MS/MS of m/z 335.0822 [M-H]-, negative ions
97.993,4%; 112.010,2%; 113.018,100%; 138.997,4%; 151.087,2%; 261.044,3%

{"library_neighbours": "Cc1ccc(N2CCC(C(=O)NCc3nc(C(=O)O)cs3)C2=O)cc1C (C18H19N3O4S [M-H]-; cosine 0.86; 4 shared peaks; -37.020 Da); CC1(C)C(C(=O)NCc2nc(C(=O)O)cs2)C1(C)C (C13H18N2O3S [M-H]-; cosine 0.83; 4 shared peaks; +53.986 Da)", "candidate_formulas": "C14H16N4O4S (+0.7 ppm), C13H18ClFN2O5 (+1.9 ppm), C21H17ClO2 (-6.6 ppm); 93 CHNOPSFCl formulas within 10 ppm", "formula": "C14H16N4O4S", "fragments": "138.997 C5H3N2OS-, 113.018 C4H5N2S-", "groups": "carboxylic acid; amide; thiazole", "name": "2-{[(5,6-diethyl-3-oxo-2,3-dihydropyridazin-4-yl)formamido]methyl}-1,3-thiazole-4-carboxylic acid", "smiles": "CCc1n[nH]c(=O)c(C(=O)NCc2nc(C(=O)O)cs2)c1CC", "instrument": "Bruker timsTOF Pro 2", "collision_energy": "40 eV", "ccs": "190.4"}
